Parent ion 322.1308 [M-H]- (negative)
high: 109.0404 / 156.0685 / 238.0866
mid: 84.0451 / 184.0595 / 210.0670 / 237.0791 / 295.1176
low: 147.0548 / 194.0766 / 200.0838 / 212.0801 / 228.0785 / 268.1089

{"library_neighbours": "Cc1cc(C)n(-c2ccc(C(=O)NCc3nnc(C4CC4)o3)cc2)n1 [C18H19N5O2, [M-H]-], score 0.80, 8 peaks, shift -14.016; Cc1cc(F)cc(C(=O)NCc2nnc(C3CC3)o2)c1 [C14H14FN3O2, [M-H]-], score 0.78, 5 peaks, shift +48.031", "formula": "C17H17N5O2", "precursor_ion": "C17H16N5O2-", "neutral_losses": "CHN (hydrogen cyanide) to 295.1176", "name": "N-[(5-cyclopropyl-1,3,4-oxadiazol-2-yl)methyl]-4-(4-methyl-1H-pyrazol-1-yl)benzamide", "smiles": "C1CC1c1nnc(CNC(=O)c2ccc(-n3cc(C)cn3)cc2)o1", "instrument": "Bruker timsTOF Pro 2", "collision_energy": "40 eV", "ccs": "190.3"}
